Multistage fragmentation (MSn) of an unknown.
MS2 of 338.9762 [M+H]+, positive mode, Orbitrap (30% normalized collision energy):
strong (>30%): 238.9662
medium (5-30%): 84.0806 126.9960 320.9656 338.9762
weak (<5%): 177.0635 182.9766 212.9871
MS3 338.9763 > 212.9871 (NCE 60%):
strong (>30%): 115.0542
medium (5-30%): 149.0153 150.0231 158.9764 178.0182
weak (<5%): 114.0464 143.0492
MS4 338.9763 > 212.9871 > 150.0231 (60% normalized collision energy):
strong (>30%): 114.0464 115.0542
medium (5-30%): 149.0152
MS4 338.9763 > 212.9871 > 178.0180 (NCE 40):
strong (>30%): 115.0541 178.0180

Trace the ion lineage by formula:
C14H9Cl2N2O2S+ -(C4H2N2OS)-> C10H7Cl2O+ -(CClO)-> C9H7Cl+
C14H9Cl2N2O2S+ -(C4H2N2OS)-> C10H7Cl2O+ -(Cl)-> C10H7ClO+
Best-fit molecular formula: C14H8Cl2N2O2S. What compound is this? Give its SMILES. O=C(Nc1nccs1)c1ccc(-c2ccc(Cl)cc2Cl)o1. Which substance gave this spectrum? 5-(2,4-dichlorophenyl)-N-(1,3-thiazol-2-yl)furan-2-carboxamide.
